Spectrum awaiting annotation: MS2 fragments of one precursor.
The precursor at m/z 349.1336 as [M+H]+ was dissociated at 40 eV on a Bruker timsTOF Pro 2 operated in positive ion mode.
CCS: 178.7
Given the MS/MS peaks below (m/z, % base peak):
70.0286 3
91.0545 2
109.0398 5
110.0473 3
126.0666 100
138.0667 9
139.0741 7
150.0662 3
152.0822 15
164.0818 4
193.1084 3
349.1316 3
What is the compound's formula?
C16H20N4O3S
Candidate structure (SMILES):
COc1ccnc(N2CCN(S(=O)(=O)c3cccc(C)c3)CC2)n1
